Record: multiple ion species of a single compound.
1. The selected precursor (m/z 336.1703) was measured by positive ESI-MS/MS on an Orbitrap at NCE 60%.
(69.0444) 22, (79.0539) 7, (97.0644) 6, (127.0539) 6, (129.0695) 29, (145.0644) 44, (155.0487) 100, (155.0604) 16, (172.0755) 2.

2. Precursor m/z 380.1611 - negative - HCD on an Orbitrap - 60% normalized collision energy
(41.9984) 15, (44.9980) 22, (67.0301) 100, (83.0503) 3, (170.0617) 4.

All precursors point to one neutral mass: 335.1630 from 336.1703 as [M+H]+; 335.1629 from 380.1611 as [M+HCOO]-.
- Composition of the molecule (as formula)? C20H21N3O2
- Major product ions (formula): from the [M+HCOO]- precursor, 170.0617 C11H8NO-, 67.0301 C3H3N2-, 41.9984 CNO-
- Top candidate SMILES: O=C(NC1CC(Cn2ccnc2)CC1O)c1ccc2ccccc2c1
